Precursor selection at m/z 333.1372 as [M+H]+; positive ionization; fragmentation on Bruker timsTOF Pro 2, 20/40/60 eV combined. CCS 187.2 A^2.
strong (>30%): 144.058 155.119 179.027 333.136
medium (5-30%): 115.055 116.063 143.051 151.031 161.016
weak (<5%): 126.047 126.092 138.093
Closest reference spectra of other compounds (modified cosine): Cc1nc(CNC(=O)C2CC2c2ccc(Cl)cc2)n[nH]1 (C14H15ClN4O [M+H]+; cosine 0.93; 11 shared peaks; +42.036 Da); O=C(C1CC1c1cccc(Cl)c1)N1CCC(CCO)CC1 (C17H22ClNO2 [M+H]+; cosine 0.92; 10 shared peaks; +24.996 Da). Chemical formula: C18H21ClN2O2. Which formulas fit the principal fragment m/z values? 179.027 C10H8ClO+, 161.016 C10H6Cl+, 155.119 C8H15N2O+, 116.063 C9H8+, 115.055 C9H7+. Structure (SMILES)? CN1CC2C(CCCN2C(=O)C2CC2c2cccc(Cl)c2)C1=O.
